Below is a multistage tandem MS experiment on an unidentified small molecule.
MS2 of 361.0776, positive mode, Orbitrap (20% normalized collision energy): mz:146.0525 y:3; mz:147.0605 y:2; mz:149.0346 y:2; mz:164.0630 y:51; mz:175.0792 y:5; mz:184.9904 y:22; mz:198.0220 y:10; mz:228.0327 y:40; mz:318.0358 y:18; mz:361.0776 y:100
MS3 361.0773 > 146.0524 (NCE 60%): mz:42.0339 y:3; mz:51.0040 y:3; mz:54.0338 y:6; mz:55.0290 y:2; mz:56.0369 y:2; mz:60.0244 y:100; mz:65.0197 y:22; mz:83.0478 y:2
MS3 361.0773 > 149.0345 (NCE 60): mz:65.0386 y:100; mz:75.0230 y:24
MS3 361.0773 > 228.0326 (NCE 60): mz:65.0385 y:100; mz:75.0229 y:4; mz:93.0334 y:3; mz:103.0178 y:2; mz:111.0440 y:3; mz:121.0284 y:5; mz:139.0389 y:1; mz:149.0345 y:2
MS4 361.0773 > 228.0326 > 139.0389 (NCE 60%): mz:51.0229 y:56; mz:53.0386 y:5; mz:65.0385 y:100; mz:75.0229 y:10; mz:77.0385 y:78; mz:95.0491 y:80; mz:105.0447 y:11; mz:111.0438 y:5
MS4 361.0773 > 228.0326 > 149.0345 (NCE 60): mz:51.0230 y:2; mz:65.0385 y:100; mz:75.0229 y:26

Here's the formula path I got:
C13H15F2N4O4S+ -(C8H9NO4S)-> C5H6F2N3+
C13H15F2N4O4S+ -(C4H5F2N3)-> C9H10NO4S+
Q: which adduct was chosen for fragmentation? [M+H]+
Suggest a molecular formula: C13H14F2N4O4S
Annotation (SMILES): CN(Cc1ncnn1CC(F)F)S(=O)(=O)c1ccc(C(=O)O)cc1
Which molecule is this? 4-({[1-(2,2-difluoroethyl)-1H-1,2,4-triazol-5-yl]methyl}(methyl)sulfamoyl)benzoic acid
